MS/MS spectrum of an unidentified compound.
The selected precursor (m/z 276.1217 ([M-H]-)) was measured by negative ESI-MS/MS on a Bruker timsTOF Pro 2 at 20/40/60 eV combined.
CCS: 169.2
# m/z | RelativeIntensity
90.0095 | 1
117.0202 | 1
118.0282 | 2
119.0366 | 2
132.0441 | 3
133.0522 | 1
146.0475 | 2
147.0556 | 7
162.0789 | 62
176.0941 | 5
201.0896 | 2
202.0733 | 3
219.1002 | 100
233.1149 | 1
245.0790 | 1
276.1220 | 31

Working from [M-H]-: M = 276.1217 + 1.0073 = 277.1290 Da.
Candidates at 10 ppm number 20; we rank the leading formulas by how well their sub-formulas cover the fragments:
C11H15N7O2 +0.9 ppm, 100%
C15H19NO4 -8.8 ppm, 97%
C9H14F3N7 +9.7 ppm, 97%
C6H15F4N7O +5.6 ppm, 95%
Since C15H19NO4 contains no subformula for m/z 202.0733, and C11H15N7O2 yields C9H8N5O-, the latter is preferred.
Looks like C11H15N7O2 is the answer: fragments fit, +0.9 ppm, RDBE 8.
Breaking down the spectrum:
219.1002 C9H11N6O-, loss of C2H3NO
176.0941 C8H10N5-, loss of C3H4N2O2
162.0789 C7H8N5-, loss of C4H6N2O2
Cleavage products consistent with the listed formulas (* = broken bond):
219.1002 *NC(=O)Cn1cnc2c(N(C)C)ncnc21
176.0941 *Cn1cnc2c(N(C)C)ncnc21
162.0789 *n1cnc2c(N(C)C)ncnc21
Conclusion: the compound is CNC(=O)NC(=O)Cn1cnc2c(N(C)C)ncnc21, formula C11H15N7O2.
